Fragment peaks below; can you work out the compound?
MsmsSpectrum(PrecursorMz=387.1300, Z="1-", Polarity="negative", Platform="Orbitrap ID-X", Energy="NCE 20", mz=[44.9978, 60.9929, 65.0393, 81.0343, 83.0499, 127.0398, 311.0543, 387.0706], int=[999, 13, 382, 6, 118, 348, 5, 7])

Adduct [M+HCOO]- -> M = 387.1300 - 44.9982 = 342.1318 Da
At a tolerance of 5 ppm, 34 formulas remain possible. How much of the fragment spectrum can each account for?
C16H22O8 +1.0 ppm, 100%
C17H26O3S2 -1.6 ppm, 100%
C13H23FO9 -2.4 ppm, 100%
C17H18N4O4 -2.9 ppm, 100%
Result: C16H22O8 (+1.0 ppm, RDBE 6). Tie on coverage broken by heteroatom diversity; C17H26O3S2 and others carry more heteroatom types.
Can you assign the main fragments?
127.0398 C6H7O3-, loss of C11H16O7
83.0499 C5H7O-, loss of C12H16O9
65.0393 C5H5-, loss of C12H18O10
44.9978 CHO2-, loss of C16H22O8
Substructures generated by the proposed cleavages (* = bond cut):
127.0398 *C(O)C1CC=CC(=O)O1
Into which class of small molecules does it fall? Tricarboxylic acids and derivatives
Result: 6-(1,2-Dihydroxy-5,6-diacetoxy-3-heptenyl)-5,6-dihydro-2H-pyran-2-one | C16H22O8 | CC(=O)OC(C)C(C=CC(O)C(O)C1CC=CC(=O)O1)OC(C)=O
